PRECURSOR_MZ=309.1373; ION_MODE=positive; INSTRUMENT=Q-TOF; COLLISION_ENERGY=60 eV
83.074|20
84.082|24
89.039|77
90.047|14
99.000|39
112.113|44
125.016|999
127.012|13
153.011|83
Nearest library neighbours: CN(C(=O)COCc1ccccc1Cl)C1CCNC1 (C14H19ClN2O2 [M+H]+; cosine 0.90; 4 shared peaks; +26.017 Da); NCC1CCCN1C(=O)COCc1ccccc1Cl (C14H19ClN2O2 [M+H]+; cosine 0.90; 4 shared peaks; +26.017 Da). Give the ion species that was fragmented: [M+H]+. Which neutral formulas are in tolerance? C13H24O6S (+2.2 ppm), C14H26ClO3P (-2.5 ppm), C16H21ClN2O2 (+2.8 ppm), C14H17FN4O3 (+5.0 ppm), C13H25ClN2O2S (-8.1 ppm); 35 CHNOPSFCl formulas within 10 ppm. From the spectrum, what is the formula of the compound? C16H21ClN2O2. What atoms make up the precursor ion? C16H22ClN2O2+. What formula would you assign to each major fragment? 153.011 C8H6ClO+, 125.016 C7H6Cl+, 112.113 C7H14N+, 99.000 C5H4Cl+, 89.039 C7H5+. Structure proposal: CC(N)C1CCCN(C(=O)C2Cc3cc(Cl)ccc3O2)C1.
